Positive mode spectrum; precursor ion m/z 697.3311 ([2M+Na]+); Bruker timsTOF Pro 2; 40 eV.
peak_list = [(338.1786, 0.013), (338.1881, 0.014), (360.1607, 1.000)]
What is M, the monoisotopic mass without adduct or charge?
337.1712
Write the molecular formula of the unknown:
C18H27NO3S
